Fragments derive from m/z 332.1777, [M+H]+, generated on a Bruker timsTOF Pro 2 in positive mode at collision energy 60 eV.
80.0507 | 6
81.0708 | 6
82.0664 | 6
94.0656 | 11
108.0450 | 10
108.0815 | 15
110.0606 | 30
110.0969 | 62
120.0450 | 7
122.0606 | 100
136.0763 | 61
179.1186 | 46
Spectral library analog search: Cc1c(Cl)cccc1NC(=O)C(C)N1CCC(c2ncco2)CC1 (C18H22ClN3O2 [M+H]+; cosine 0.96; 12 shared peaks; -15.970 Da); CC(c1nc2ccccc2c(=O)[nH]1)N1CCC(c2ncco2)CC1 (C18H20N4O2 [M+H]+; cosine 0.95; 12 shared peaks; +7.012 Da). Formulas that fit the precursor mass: C18H22FN3O2 (+2.5 ppm), C17H27ClFNO2 (-3.1 ppm), C18H25N3OS (-4.3 ppm), C16H30NO2PS (-9.2 ppm), C17H30ClNOS (-9.8 ppm); 38 CHNOPSFCl formulas within 10 ppm. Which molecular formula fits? C18H22FN3O2. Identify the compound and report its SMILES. Cc1ccc(NC(=O)C(C)N2CCC(c3ncco3)CC2)cc1F.
